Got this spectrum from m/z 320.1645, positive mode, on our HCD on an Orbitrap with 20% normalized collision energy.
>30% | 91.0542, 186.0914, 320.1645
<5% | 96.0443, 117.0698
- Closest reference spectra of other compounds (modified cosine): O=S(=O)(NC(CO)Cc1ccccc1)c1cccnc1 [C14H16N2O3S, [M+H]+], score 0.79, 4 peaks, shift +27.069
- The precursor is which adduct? [M+H]+
- State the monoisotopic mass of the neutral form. 319.1572
- Possible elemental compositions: C21H21NO2 (0.0 ppm), C14H21N7S (-2.2 ppm), C15H27Cl2N3 (-3.1 ppm), C16H21F4NO (+4.1 ppm); 16 CHNOPSFCl formulas within 5 ppm
- What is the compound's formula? C21H21NO2
- Which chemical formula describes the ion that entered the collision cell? C21H22NO2+
- What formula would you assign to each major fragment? 186.0914 C12H12NO+, 96.0443 C5H6NO+, 91.0542 C7H7+
- What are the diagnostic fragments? 91.0542 = benzyl/tropylium
- Identify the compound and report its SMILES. COc1cccc(C2CC3C(=O)C=CC2N3Cc2ccccc2)c1
- What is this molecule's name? 8-benzyl-6-(3-methoxyphenyl)-8-azabicyclo[3.2.1]oct-3-en-2-one
